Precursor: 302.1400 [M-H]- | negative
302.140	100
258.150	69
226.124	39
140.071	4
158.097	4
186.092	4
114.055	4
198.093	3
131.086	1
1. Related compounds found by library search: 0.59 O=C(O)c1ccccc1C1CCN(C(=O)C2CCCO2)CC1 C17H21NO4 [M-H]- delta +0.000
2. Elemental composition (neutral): C17H21NO4
3. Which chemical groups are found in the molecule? carboxylic acid; amide; methoxy; benzene ring; piperidine
4. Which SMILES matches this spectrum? COC1(C(=O)N2CCC(c3ccccc3C(=O)O)CC2)CC1
5. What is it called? 2-[1-(1-methoxycyclopropanecarbonyl)piperidin-4-yl]benzoic acid
6. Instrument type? Bruker timsTOF Pro 2
7. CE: 20 eV
8. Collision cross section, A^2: 178.1
